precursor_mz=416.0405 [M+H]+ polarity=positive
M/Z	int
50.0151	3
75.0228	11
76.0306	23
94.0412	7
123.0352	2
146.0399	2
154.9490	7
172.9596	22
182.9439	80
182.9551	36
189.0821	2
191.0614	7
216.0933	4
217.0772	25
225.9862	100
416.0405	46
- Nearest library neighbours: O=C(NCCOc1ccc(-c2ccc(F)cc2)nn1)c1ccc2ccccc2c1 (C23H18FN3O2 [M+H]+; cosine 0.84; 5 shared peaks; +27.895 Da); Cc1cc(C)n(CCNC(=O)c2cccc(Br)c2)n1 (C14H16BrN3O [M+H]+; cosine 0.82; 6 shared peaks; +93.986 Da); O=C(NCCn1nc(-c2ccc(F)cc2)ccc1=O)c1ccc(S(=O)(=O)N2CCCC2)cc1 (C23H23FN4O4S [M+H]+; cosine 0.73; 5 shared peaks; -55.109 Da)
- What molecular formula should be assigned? C19H15BrFN3O2
- Major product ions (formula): 225.9862 C9H9BrNO+; 217.0772 C12H10FN2O+; 182.9439 C7H4BrO+
- Top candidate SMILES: O=C(NCCn1nc(-c2ccc(F)cc2)ccc1=O)c1cccc(Br)c1
- MS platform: Orbitrap ID-X, MSn scans merged into one pseudo-MS2
- Which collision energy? NCE 15/20/30/40/60 merged
